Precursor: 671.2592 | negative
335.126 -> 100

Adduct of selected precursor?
[2M-H]-
What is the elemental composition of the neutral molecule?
C17H16N6O2
Main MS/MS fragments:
335.126 C17H15N6O2-
Instrument:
Bruker timsTOF Pro 2
CE:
20 eV
Collision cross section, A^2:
246.3
